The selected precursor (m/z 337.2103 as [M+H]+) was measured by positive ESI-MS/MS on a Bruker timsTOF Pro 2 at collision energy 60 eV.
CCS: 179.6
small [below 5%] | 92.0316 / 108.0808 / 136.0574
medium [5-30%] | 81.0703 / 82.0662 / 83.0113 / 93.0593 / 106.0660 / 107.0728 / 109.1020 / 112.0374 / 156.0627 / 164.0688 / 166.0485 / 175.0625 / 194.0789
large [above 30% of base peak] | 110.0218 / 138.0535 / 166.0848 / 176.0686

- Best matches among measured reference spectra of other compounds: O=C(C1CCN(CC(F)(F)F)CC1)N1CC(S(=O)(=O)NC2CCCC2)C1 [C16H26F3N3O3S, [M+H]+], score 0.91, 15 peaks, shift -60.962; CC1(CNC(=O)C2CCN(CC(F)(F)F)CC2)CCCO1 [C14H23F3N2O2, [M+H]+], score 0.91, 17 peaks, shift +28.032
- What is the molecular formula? C16H27F3N2O2
- Can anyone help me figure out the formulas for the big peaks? 194.0789 C8H11F3NO+, 176.0686 C8H9F3N+, 166.0848 C7H11F3N+, 164.0688 C7H9F3N+, 138.0535 C5H7F3N+, 112.0374 C3H5F3N+, 110.0218 C3H3F3N+, 107.0728 C7H9N+
- How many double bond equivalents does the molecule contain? 3
- Which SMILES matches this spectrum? C1CC(C(=O)NCC2(O)CCCCCC2)CCN1CC(F)(F)F
